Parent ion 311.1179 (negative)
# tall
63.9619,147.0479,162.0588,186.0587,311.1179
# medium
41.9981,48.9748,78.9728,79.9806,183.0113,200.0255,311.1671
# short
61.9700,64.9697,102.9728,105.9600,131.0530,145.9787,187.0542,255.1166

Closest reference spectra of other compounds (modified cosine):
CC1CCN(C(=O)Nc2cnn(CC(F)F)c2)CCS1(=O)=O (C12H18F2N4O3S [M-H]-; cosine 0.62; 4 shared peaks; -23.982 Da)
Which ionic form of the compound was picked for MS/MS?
[M-H]-
Candidate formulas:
C12H22ClFN2O4 (-0.1 ppm), C13H20N4O3S (-1.4 ppm), C14H26Cl2O3 (-2.3 ppm), C13H18ClFN6 (-4.4 ppm); 18 CHNOPSFCl formulas within 5 ppm
Suggest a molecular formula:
C13H20N4O3S
Precursor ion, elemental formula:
C13H19N4O3S-
Exercise: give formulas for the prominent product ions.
162.0588 C6H12NO2S-; 147.0479 C6H11O2S-; 63.9619 O2S-
Any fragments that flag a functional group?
41.9981 = cyanate
Report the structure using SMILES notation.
O=C(NS(=O)(=O)C1CCCCC1)c1cn(CC2CC2)nn1
MS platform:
Orbitrap ID-X
Which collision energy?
merged NCE 20/30/60
